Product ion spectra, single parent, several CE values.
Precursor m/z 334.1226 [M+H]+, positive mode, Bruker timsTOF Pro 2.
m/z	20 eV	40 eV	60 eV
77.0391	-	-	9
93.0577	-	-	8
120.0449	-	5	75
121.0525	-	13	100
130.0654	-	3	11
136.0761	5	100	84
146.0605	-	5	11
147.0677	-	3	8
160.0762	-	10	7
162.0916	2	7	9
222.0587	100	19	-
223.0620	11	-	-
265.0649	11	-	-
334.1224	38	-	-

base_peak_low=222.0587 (C11H12NO2S+); base_peak_high=121.0525 (C7H7NO+)
FRAGMENTS	222.0587 C11H12NO2S+; 160.0762 C10H10NO+; 146.0605 C9H8NO+; 136.0761 C8H10NO+; 130.0654 C9H8N+; 121.0525 C7H7NO+; 120.0449 C7H6NO+
FORMULA	C16H19N3O3S
SMILES	CCCc1nnc(SC2CCN(c3ccccc3OC)C2=O)o1
NAME	1-(2-methoxyphenyl)-3-[(5-propyl-1,3,4-oxadiazol-2-yl)sulfanyl]pyrrolidin-2-one
